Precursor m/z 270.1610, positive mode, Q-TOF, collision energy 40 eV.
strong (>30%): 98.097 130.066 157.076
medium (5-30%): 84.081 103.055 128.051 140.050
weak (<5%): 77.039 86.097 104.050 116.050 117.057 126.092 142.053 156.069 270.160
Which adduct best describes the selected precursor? [M+H]+. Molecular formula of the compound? C16H19N3O. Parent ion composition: C16H20N3O+. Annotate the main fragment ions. 157.076 C10H9N2+, 98.097 C6H12N+, 84.081 C5H10N+. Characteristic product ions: 84.081 = tetrahydropyridinium (piperidine type); 77.039 = phenyl. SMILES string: C1CCCCN1C(=O)Cn1ccc(-c2ccccc2)n1.
